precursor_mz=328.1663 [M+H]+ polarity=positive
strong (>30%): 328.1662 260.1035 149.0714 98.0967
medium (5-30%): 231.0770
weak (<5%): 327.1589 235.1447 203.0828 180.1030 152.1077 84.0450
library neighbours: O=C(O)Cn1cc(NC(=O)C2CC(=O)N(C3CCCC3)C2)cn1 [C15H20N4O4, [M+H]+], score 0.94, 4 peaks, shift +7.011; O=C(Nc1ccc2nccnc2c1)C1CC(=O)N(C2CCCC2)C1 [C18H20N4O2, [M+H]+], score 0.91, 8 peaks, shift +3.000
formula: C18H21N3O3
smiles: N1Cc2ccc(NC(=O)C3CC(=O)N(C4CCCC4)C3)cc2C1=O
instrument: Bruker timsTOF Pro 2
collision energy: 20 eV
ccs: 179.3
